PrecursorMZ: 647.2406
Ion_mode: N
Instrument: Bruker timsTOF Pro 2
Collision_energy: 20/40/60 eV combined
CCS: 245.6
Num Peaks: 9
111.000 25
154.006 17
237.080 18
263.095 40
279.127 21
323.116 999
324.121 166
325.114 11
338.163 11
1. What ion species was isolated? [2M-H]-
2. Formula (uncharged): C16H21ClN2O3
3. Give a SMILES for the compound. O=C(O)CCCN1CCCN(C(=O)c2ccc(Cl)cc2)CC1
